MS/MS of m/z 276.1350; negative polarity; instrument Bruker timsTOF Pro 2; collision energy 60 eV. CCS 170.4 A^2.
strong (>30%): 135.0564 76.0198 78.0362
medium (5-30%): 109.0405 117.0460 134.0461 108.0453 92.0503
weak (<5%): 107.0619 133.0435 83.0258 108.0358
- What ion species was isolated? [M-H]-
- Which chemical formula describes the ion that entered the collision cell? C14H18N3O3-
- Calculated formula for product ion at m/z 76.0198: C5H2N-
- Which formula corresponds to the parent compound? C14H19N3O3
- RDBE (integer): 7
- Proposed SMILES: CNC(=O)c1ccc(C(=O)NC2COCC2(C)C)cn1
